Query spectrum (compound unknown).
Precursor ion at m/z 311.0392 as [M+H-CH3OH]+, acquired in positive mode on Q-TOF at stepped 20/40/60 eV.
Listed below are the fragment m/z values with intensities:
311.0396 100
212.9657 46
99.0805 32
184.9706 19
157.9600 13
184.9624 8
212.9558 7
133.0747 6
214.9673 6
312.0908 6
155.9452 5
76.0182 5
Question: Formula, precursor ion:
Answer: C13H16BrN2O2+
Question: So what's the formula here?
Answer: C14H19BrN2O3
Question: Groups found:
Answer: amide, methoxy, pyridine, aryl bromide
Question: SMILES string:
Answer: COCC(=O)N(CC1CCOCC1)c1ccc(Br)cn1
